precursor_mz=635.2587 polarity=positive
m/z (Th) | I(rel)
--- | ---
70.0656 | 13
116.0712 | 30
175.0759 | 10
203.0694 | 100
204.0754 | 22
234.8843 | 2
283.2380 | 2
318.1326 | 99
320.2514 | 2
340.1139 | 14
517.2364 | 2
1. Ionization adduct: [2M+H]+
2. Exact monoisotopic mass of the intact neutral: 317.1263
3. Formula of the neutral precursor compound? C17H19NO5
4. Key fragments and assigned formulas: 318.1326 C17H20NO5+, 203.0694 C12H11O3+, 175.0759 C11H11O2+, 116.0712 C5H10NO2+, 70.0656 C4H8N+
5. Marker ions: 70.0656 = pyrrolinium (proline/pyrrolidine immonium)
6. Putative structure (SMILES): O=C(O)C1CCCN1C(=O)C1CC1c1ccc2c(c1)OCCO2
7. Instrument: Bruker timsTOF Pro 2
8. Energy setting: 40 eV
9. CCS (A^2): 244.2
